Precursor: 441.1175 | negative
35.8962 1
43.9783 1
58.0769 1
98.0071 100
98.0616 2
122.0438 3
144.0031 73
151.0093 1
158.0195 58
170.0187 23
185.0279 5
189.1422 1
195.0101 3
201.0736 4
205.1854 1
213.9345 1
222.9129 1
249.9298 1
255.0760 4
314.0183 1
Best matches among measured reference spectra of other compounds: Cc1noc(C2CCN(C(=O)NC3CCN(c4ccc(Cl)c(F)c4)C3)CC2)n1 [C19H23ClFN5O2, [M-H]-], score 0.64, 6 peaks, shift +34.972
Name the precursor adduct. [M+HCOO]-
State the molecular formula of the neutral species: C18H22ClFN4OS
Sum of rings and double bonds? 9
Can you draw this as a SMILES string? Cc1cnc(C(C)(C)NC(=O)NC2CCN(c3ccc(Cl)c(F)c3)C2)s1
Identity: 1-[1-(4-chloro-3-fluorophenyl)pyrrolidin-3-yl]-3-[2-(5-methyl-1,3-thiazol-2-yl)propan-2-yl]urea
Instrument: Bruker timsTOF Pro 2
Energy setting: 60 eV
CCS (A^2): 206.7
